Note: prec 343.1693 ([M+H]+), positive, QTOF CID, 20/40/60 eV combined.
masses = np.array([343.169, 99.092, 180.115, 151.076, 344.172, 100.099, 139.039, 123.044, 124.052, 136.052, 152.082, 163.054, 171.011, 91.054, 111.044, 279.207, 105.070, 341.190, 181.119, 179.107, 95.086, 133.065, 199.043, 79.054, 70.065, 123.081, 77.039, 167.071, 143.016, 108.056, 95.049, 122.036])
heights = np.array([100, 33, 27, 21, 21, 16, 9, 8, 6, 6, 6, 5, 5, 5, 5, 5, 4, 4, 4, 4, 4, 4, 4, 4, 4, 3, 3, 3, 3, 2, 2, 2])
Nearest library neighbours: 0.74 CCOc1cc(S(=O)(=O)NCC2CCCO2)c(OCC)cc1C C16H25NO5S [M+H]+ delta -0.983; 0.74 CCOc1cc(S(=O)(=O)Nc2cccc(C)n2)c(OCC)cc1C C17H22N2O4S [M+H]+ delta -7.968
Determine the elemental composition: C16H26N2O4S
Which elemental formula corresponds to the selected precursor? C16H27N2O4S+
Annotate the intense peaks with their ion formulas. 180.115 C11H16O2+, 179.107 C11H15O2+, 151.076 C9H11O2+, 105.070 C8H9+, 99.092 C5H11N2+
Which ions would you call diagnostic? 77.039 = phenyl
Contained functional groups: tertiary amine; sulfonamide; benzene ring; piperazine
Identify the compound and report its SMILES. CCOc1cc(S(=O)(=O)N2CCN(C)CC2)c(OCC)cc1C
